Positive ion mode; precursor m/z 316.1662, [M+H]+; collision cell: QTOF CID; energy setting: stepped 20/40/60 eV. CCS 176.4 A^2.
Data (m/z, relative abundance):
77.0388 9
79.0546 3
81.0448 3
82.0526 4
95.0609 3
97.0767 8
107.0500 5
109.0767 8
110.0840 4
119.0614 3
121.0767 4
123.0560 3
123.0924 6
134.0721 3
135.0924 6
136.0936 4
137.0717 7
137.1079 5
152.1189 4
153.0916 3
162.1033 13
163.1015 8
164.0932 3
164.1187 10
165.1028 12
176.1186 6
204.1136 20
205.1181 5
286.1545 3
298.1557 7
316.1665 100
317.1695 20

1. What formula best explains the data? C17H21N3O3
2. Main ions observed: 204.1136 C11H14N3O+, 165.1028 C9H13N2O+, 164.1187 C9H14N3+, 162.1033 C9H12N3+, 77.0388 C6H5+
3. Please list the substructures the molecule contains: amide, benzene ring, imidazole
4. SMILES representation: CCn1ccnc1C1OCCC1NC(=O)COc1ccccc1
